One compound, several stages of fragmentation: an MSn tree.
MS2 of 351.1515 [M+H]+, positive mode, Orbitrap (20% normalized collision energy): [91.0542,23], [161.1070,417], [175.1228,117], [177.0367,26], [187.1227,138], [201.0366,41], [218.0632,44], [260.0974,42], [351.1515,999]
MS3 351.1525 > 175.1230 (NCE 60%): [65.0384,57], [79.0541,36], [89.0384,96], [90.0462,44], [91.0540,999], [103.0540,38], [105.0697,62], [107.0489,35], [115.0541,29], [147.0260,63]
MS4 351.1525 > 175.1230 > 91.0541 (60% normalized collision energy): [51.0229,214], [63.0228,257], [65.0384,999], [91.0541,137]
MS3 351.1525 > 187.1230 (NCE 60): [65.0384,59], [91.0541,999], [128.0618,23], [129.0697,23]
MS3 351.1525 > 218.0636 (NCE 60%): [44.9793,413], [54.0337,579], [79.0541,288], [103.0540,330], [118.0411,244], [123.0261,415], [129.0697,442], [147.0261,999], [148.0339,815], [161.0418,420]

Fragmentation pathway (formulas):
C21H23N2OS+ -(C10H8OS)-> C11H15N2+ -(C4H8N2)-> C7H7+
C21H23N2OS+ -(C9H11N)-> C12H12NOS+
State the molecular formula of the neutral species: C21H22N2OS
Molecular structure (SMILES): Cc1ccc2scc(N3CCN(Cc4ccccc4)CC3)c(=O)c2c1
What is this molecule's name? 3-(4-benzylpiperazin-1-yl)-6-methyl-4H-thiochromen-4-one
